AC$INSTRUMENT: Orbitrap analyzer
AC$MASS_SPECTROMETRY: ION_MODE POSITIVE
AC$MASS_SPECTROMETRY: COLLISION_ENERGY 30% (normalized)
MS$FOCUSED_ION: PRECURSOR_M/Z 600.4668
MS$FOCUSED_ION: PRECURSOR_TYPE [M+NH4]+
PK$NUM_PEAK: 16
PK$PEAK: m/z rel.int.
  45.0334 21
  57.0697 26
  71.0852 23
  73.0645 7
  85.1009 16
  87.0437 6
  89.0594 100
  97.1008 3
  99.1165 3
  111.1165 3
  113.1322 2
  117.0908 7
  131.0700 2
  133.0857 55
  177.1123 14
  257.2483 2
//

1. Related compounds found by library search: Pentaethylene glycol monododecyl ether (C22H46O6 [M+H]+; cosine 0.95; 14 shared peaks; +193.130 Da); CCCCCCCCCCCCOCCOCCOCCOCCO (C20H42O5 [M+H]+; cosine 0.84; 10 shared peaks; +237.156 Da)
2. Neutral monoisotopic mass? 582.4343
3. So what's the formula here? C30H62O10
4. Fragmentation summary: 133.0857 C6H13O3+; 89.0594 C4H9O2+; 57.0697 C4H9+
5. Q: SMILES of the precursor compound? CCCCCCCCCCCCOCCOCCOCCOCCOCCOCCOCCOCCOCCO
6. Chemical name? Polidocanol
